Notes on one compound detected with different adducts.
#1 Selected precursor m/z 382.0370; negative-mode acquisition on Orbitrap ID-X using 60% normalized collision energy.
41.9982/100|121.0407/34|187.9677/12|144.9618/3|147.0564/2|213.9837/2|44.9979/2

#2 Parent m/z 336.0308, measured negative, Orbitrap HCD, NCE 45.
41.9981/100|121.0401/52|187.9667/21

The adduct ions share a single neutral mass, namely 337.0388 from 382.0370 as [M+HCOO]-; 337.0381 from 336.0308 as [M-H]-.
FORMULA	C15H13Cl2N3O2
FRAGMENTS	from the [M-H]- precursor, 187.9667 C7H4Cl2NO-; 121.0401 C6H5N2O-; 41.9981 CNO-
SMILES	c1cc(C(=O)NCCNC(=O)c2ccncc2)cc(Cl)c1Cl
